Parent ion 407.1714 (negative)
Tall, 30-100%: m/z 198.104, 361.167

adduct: [M+HCOO]-
candidate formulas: C16H23ClN8 (-0.6 ppm), C18H26ClF3N2 (-1.3 ppm), C17H27FO7 (-2.4 ppm), C21H22N4O2 (-3.0 ppm), C9H19F5N10 (+4.9 ppm); 66 CHNOPSFCl formulas within 10 ppm
formula: C21H22N4O2
precursor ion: C22H23N4O4-
fragments: 361.167 C21H21N4O2-; 198.104 C12H12N3-
rdbe: 13
groups: methoxy, urea, benzene ring, pyrazole
smiles: COc1ccccc1CNC(=O)Nc1c2c(nn1-c1ccccc1)CCC2
instrument: Bruker timsTOF Pro 2
collision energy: stepped 20/40/60 eV
ccs: 274.2
